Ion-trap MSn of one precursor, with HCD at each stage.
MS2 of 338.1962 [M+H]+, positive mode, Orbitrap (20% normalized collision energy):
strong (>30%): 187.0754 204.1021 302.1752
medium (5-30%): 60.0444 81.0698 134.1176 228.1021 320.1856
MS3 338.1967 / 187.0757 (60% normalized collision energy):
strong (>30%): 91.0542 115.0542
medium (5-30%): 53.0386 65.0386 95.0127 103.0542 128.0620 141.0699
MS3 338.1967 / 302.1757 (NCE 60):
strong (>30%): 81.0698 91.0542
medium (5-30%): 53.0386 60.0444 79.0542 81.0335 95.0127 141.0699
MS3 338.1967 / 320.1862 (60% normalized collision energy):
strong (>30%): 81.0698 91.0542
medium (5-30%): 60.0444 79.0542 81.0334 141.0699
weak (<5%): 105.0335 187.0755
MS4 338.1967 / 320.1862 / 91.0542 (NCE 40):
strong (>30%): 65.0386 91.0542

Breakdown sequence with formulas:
C18H28NO5+, minus C6H17NO3 gives C12H11O2+
C18H28NO5+, minus H4O2 gives C18H24NO3+
C18H28NO5+, minus H2O gives C18H26NO4+, minus C11H19NO4 gives C7H7+
Question: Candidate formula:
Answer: C18H27NO5
Question: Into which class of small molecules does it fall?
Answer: Benzenoids > Benzene and substituted derivatives
Question: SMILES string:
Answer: CC(C)(O)CC(CO)NC(=O)CC(O)CC(=O)Cc1ccccc1
